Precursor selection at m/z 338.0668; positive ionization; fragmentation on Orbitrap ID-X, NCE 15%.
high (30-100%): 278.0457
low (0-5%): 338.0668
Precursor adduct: [M+H]+
Formula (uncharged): C13H14F3NO4S
Which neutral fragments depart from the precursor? C2H4O2 (acetic acid) to 278.0457
Calc. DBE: 6
Top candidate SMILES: O=C(O)CC1CCCN1S(=O)(=O)c1cccc(C(F)(F)F)c1
